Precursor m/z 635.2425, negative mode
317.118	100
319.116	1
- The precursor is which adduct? [2M-H]-
- How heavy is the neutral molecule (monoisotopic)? 318.1249
- Give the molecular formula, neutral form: C13H22N2O5S
- The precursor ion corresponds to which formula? C26H43N4O10S2-
- Number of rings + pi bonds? 4
- MS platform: Bruker timsTOF Pro 2
- CE: 40 eV
- CCS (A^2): 239.5
